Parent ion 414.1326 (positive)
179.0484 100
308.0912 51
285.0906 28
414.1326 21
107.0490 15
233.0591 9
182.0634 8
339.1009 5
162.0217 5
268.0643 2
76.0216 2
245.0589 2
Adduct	[M+H]+
Neutral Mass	413.1257
Candidate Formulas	C17H23N3O7S (-0.8 ppm), C18H16FN7O4 (+1.3 ppm), C15H29Cl2N5S2 (+2.9 ppm), C20H23Cl2F2N3 (+3.9 ppm), C19H25Cl2N3O3 (-4.8 ppm); 89 CHNOPSFCl formulas within 5 ppm
Formula	C17H23N3O7S
Diagnostic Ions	107.0490 = hydroxybenzyl
Smiles	NC(CCC(=O)NC(CSCc1ccc(O)cc1)C(=O)NCC(=O)O)C(=O)O
Name	S-(4-Hydroxybenzyl)glutathione
Instrument	Orbitrap ID-X
Collision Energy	NCE 15
